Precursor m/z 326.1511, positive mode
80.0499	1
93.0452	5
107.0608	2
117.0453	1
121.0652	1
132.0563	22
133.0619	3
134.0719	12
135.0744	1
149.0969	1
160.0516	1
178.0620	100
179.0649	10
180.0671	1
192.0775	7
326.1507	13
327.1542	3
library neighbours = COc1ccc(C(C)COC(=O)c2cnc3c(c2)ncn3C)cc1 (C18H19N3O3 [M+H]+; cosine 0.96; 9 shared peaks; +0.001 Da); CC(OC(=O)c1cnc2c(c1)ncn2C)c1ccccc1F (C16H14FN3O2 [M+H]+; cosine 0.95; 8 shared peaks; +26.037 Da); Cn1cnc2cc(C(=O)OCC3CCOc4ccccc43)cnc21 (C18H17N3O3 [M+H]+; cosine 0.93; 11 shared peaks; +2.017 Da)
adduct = [M+H]+
formula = C18H19N3O3
fragments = 192.0775 C9H10N3O2+, 178.0620 C8H8N3O2+, 134.0719 C7H8N3+, 132.0563 C7H6N3+
smiles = COc1ccccc1CC(C)OC(=O)c1cnc2c(c1)ncn2C
instrument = Bruker timsTOF Pro 2
collision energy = 20/40/60 eV combined
ccs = 182.2
